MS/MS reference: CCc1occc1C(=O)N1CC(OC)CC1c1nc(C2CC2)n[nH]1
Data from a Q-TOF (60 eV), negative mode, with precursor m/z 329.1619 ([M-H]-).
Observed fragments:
strong (>30%): 148.088 [C8H10N3-]
medium (5-30%): 91.030 [C5H3N2-] 121.064 134.072 [C7H8N3-] 146.071 [C8H8N3-] 147.080 158.072 [C9H8N3-] 173.083 [C9H9N4-] 175.098 [C9H11N4-]
weak (<5%): 95.050 [C6H7O-] 133.051 [C6H5N4-] 174.067 [C9H8N3O-]
CCS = 183.3
